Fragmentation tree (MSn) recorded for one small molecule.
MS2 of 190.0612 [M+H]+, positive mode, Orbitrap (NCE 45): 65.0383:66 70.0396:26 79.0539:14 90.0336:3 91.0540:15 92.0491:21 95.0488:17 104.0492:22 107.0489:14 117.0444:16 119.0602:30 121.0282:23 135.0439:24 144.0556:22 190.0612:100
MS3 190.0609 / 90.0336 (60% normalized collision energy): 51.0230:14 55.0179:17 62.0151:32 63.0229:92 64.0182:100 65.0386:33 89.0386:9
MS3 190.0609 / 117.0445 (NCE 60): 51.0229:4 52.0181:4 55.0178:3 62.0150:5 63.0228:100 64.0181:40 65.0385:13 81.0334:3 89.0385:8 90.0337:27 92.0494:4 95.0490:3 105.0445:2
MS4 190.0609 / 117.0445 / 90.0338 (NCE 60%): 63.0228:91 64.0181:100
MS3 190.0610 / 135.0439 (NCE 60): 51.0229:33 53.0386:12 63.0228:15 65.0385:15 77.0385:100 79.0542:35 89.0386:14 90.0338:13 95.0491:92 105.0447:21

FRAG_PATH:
C9H8N3O2+, minus CHN3 gives C8H7O2+
{"formula": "C9H7N3O2", "smiles": "C(=O)(O)c1cccc(-n2cncn2)c1"}
